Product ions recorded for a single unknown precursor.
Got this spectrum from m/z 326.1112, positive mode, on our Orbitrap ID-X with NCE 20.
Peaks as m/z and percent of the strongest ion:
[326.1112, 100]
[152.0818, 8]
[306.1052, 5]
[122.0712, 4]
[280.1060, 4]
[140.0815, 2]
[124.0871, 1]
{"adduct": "[M+H]+", "neutral_mass": "325.1038", "precursor_ion": "C15H15F3N3O2+", "fragments": "306.1052 C15H14F2N3O2+, 152.0818 C7H10N3O+, 122.0712 C6H8N3+", "neutral_losses": "FH (hydrogen fluoride) to 306.1052", "formula": "C15H14F3N3O2", "rdbe": "9", "groups": "amide, alcohol, benzene ring, imidazole, trifluoromethyl", "smiles": "O=C(C(O)c1cccc(C(F)(F)F)c1)N1CCn2ccnc2C1"}
